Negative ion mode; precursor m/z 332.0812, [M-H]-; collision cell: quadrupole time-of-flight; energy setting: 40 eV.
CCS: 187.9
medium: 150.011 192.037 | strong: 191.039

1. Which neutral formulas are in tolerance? C16H16ClN3O3 (+1.4 ppm), C10H23NO7S2 (-9.4 ppm), C12H12ClN9O (+9.4 ppm); 73 CHNOPSFCl formulas within 10 ppm
2. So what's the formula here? C16H16ClN3O3
3. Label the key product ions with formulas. 191.039 C10H8ClN2-
4. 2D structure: Cc1nn(-c2ccc(Cl)cc2)cc1C(=O)N1CCC(C(=O)O)C1
